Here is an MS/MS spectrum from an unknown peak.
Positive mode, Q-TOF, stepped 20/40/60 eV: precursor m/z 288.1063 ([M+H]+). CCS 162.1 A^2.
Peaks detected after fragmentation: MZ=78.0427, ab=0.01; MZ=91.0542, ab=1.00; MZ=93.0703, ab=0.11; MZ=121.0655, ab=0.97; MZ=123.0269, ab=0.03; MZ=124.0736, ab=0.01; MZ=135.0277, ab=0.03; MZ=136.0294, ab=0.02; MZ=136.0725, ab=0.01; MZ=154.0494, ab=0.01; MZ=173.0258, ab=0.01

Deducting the [M+H]+ adduct from the precursor gives 288.1063 - 1.0073 = 287.0990 Da.
formula_candidates=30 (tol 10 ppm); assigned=C16H17NO2S; error=+3.6 ppm; rdbe=9
With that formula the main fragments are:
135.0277 C8H7S+, loss of C8H11NO2
121.0655 C8H9O+, loss of C8H9NOS
93.0703 C7H9+, loss of C9H9NO2S
91.0542 C7H7+, loss of C9H11NO2S; benzyl/tropylium
Putative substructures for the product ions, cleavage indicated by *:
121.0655 *Cc1ccccc1OC
93.0703 *Cc1ccccc1*
91.0542 *Cc1ccccc1*
On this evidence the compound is N-[(2-methoxyphenyl)methyl]-2-(phenylsulfanyl)acetamide (C16H17NO2S), SMILES COc1ccccc1CNC(=O)CSc1ccccc1.
